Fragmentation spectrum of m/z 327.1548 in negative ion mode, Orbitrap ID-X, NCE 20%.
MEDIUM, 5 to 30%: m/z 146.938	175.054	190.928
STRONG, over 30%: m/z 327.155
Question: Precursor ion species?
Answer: [M-H]-
Question: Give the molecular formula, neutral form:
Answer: C16H25FN2O2S
Question: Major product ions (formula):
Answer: 175.054 C6H11N2O2S-
Question: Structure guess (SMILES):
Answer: CC(C)N1CCC(CNS(=O)(=O)Cc2ccc(F)cc2)CC1
